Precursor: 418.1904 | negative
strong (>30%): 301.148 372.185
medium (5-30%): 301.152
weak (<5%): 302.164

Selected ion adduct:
[M+HCOO]-
Deduce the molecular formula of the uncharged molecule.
C19H24FN5O2
What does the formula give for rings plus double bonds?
10
Which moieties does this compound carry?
amide; tertiary amine; benzene ring; piperidine; pyrazole; aryl fluoride
Translate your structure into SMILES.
NC(=O)CCn1ccc(NC(=O)C2CCCN(Cc3cccc(F)c3)C2)n1
Instrument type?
Bruker timsTOF Pro 2
Energy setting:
20 eV
CCS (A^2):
203.3
